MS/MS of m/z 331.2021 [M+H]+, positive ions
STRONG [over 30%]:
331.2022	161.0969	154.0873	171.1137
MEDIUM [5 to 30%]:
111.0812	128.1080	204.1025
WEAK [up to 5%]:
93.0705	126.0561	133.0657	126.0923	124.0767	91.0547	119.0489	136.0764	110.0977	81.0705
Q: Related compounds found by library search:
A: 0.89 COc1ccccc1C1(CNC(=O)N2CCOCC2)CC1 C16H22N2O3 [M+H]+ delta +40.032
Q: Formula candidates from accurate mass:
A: C11H28ClFN6O2 (+0.6 ppm), C19H26N2O3 (+1.5 ppm), C9H27FN8O2S (-4.1 ppm), C19H29ClF2 (+6.8 ppm); 25 CHNOPSFCl formulas within 10 ppm
Q: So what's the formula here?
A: C19H26N2O3
Q: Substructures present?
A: methoxy; urea; benzene ring; pyrrolidine
Q: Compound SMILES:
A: C1CC2(CCN(C(=O)NCC3(c4ccccc4OC)CC3)C2)CO1
Q: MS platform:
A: Bruker timsTOF Pro 2
Q: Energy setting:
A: 20 eV
Q: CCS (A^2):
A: 180.5
